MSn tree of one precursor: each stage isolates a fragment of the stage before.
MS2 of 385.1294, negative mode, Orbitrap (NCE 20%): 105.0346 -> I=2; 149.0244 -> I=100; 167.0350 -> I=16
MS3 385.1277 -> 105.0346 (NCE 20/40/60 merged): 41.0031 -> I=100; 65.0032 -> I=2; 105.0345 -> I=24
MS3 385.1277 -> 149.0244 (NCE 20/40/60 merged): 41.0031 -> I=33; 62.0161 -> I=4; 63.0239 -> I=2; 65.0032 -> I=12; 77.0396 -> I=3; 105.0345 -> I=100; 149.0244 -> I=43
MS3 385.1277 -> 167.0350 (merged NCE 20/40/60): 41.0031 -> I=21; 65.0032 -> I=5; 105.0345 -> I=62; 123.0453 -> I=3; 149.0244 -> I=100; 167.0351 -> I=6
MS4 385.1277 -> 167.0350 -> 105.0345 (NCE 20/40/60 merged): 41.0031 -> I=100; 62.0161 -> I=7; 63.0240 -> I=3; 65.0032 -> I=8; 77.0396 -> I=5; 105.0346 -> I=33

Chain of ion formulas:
C21H21O7- -(C14H16O6)-> C7H5O-
C21H21O7- -(C13H16O4)-> C8H5O3-
C21H21O7- -(C13H14O3)-> C8H7O4- -(CH2O3)-> C7H5O-
Ion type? [M-H]-. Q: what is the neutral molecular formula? C21H22O7. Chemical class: Benzene and substituted derivatives / Benzoic acids and derivatives. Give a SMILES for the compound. C1=C2C=C(C=CC)OCC2C(OC(=O)c2c(C)cc(O)cc2O)C(C)(O)C1=O. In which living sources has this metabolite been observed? Talaromyces pinophilus, Penicillium aculeatum.
